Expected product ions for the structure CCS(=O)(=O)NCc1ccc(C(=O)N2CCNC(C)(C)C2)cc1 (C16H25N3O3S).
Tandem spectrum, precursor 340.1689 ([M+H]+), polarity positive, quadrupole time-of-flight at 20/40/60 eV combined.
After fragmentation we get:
strong (>30%): 132.0449 [C8H6NO+] 269.0961 [C12H17N2O3S+] 340.1694 [C16H26N3O3S+] 104.0498 [C7H6N+] 226.0539 [C10H12NO3S+] 323.1431 [C16H23N2O3S+]
medium (5-30%): 77.0392 [C6H5+] 175.0872 [C10H11N2O+]
CCS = 184.2
